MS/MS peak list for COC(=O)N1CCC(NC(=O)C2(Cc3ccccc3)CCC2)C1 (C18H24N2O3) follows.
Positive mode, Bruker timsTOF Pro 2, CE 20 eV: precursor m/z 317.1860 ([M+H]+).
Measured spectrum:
              m/z RelativeIntensity
          317.187                31
          285.161                32
          173.096                 3
          145.102               100
          113.071                 3
           91.055                25
           67.055                 4
